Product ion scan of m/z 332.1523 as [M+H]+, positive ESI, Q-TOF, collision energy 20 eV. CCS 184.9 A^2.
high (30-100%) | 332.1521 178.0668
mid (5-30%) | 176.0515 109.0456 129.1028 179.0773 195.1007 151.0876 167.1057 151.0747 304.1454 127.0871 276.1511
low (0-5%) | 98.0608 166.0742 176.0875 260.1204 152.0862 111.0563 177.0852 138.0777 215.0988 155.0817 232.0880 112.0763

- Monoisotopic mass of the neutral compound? 331.1445
- What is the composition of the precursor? C16H19FN5O2+
- Annotate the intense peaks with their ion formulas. 129.1028 C6H13N2O+, 127.0871 C6H11N2O+, 109.0456 C7H6F+
- Formula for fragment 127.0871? C6H11N2O+
- What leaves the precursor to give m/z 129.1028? C10H6FN3O
- Are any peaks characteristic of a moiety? 109.0456 = fluorobenzyl
- Identify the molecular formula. C16H18FN5O2
- Degrees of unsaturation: 10
- Functional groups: amide; secondary amine; benzene ring; morpholine; pyrrolidine; aryl fluoride
- Assigned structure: O=C(c1cn(Cc2cccc(F)c2)nn1)N1CCOC2CNCC21
